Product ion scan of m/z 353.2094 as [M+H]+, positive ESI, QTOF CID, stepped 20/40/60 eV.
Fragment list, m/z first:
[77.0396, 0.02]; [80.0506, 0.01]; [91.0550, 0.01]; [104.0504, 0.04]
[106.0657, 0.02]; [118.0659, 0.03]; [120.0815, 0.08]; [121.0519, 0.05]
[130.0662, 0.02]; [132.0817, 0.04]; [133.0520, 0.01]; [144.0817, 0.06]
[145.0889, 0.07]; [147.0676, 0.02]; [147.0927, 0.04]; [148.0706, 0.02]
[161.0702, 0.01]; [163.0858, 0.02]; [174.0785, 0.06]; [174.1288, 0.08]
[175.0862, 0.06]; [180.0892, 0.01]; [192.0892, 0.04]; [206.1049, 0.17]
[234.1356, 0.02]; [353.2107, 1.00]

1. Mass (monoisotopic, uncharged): 352.2012
2. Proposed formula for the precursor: C19H25N6O+
3. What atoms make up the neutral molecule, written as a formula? C19H24N6O
4. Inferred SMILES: CCC1CN(c2ccccc2)CCN1c1cc(COC)nc2ncnn12
5. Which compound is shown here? 2-ethyl-1-[5-(methoxymethyl)-[1,2,4]triazolo[1,5-a]pyrimidin-7-yl]-4-phenylpiperazine
